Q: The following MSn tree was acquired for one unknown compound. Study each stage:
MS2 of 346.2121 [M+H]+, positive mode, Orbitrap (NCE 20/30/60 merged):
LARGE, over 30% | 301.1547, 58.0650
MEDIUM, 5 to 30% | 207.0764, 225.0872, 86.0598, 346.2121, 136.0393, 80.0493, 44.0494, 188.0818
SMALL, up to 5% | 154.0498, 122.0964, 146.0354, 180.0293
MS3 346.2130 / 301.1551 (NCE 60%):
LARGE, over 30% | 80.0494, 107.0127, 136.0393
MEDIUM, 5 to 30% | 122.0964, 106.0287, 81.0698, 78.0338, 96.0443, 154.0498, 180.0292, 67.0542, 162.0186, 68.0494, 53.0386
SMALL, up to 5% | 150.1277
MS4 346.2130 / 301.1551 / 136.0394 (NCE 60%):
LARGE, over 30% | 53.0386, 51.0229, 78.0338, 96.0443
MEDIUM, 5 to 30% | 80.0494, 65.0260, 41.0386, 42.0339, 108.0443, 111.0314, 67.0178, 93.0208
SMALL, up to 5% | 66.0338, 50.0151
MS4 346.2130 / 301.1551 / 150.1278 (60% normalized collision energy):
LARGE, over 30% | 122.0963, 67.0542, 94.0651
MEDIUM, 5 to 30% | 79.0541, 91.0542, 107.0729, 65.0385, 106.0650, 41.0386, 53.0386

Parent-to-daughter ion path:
C19H28N3O3+, minus C2H7N gives C17H21N2O3+, minus C10H15NO gives C7H6NO2+
C19H28N3O3+, minus C2H7N gives C17H21N2O3+, minus C7H5NO3 gives C10H16N+
{"formula": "C19H27N3O3", "smiles": "CN(C)C(=O)Cn1cccc(C(=O)N2CCCC(C3CCC3)C2)c1=O"}
